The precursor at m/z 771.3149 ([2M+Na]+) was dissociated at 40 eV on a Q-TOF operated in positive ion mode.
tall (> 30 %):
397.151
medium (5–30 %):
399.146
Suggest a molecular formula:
C18H23ClN6O
